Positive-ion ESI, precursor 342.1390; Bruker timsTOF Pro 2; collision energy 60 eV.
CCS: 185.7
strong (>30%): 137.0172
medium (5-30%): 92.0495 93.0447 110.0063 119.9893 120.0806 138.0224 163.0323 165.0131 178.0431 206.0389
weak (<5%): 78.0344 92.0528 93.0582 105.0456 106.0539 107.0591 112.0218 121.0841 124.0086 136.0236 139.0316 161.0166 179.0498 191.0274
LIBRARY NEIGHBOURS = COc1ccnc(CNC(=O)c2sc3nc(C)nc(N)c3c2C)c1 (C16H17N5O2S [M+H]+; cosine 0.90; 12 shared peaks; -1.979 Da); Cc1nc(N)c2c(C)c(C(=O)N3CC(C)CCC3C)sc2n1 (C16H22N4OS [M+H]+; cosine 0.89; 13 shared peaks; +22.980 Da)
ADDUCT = [M+H]+
NEUTRAL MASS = 341.1310
FORMULA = C17H19N5OS
SMILES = CCC(NC(=O)c1sc2nc(C)nc(N)c2c1C)c1ccccn1
